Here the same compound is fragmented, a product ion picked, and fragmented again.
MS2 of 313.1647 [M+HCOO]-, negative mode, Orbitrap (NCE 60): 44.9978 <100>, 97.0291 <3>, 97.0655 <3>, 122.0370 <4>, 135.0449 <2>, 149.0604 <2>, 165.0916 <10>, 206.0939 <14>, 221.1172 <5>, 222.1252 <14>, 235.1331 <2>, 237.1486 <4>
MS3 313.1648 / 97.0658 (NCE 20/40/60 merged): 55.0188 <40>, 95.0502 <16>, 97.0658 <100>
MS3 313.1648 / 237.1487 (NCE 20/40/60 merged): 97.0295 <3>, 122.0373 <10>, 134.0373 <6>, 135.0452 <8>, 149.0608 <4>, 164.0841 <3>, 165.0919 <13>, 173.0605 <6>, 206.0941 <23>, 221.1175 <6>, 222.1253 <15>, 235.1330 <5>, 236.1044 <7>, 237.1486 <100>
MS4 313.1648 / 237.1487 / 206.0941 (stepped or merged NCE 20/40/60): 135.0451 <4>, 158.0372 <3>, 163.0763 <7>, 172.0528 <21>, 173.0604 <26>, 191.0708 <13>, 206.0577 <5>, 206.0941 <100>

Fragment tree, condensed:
C16H25O6-, minus C10H16O5 gives C6H9O-
C16H25O6-, minus C2H4O3 gives C14H21O3-, minus C2H7 gives C12H14O3-
1. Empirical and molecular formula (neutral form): C15H24O4
2. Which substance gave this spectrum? Ustusol a
3. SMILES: C1CC2(C)C(C(=O)C=C(C)C2(O)CO)C(C)(C)C1O
4. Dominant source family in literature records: Trichocomaceae
